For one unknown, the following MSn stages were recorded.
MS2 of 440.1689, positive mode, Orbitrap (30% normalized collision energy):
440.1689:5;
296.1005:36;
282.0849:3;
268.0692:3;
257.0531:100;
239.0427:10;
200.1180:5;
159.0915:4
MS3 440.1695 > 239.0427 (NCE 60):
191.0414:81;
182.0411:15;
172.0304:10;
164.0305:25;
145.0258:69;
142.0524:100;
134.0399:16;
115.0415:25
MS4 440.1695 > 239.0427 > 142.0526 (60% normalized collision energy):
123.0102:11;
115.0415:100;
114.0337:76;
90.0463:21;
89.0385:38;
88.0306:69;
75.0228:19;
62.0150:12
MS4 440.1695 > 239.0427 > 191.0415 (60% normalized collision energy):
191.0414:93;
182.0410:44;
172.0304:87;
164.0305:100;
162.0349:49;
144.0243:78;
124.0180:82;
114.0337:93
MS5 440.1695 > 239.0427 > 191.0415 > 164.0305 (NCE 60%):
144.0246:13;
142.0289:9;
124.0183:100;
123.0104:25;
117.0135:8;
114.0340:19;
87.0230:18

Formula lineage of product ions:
C23H21F3N5O+ -(C12H15N3)-> C11H6F3N2O+ -(C2F3O)-> C9H6N2+
C23H21F3N5O+ -(C12H15N3)-> C11H6F3N2O+ -(CHFO)-> C10H5F2N2+ -(CHN)-> C9H4F2N+
Question: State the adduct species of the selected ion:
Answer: [M+H]+
Question: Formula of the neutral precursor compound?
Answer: C23H20F3N5O
Question: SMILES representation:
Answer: N#Cc1ccc(N2CCCN(C(=O)c3ccn(-c4cccc(C(F)(F)F)c4)n3)CC2)cc1
